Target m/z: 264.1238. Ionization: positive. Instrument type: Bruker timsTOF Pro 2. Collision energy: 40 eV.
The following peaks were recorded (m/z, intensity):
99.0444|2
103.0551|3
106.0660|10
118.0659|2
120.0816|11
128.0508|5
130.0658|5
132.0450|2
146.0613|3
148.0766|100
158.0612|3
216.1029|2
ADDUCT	[M+H]+
FORMULA	C14H17NO4
SMILES	O=C(O)CCc1cccc(NC(=O)C2CCOC2)c1
